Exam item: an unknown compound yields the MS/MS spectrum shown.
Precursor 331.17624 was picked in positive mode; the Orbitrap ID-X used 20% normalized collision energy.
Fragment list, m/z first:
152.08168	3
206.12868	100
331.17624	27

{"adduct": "[M+H]+", "fragments": "206.12868 C11H16N3O+", "formula": "C17H22N4O3", "rdbe": "9", "smiles": "COc1cc(N2CCCC(COc3cccc(OC)n3)C2)ncn1"}
